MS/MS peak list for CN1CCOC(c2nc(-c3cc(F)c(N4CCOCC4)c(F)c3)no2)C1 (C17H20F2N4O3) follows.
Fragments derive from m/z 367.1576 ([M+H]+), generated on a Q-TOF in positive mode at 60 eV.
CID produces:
70.066 63 C4H8N+
72.082 32 C4H10N+
82.066 3 C5H8N+
85.053 4
100.076 100 C5H10NO+
167.042 3 C8H5F2N2+
179.029 6
194.053 7 C9H6F2N3+
